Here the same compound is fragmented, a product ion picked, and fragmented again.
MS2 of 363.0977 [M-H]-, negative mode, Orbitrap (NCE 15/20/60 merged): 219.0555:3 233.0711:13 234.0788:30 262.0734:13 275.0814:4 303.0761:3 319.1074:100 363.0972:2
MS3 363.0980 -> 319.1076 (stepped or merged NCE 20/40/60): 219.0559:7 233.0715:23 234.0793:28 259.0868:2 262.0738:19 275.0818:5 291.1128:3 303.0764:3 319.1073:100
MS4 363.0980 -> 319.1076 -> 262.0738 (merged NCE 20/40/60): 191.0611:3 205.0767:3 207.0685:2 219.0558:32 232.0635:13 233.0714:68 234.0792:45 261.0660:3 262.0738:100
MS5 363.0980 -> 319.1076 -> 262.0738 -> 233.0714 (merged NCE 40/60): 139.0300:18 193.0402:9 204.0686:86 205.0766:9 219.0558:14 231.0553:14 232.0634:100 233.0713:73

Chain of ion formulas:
C20H15N2O5- -(CO2)-> C19H15N2O3- -(C3H5O)-> C16H10N2O2- -(CHO)-> C15H9N2O-
- Best-fit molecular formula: C20H16N2O5
- What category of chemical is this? Alkaloids and derivatives > Camptothecins
- Connectivity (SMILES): CCC1(O)C(=O)OCc2c1cc1n(c2=O)Cc2cc3c(O)cccc3nc2-1
- Compound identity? 10-Hydroxycamptothecin
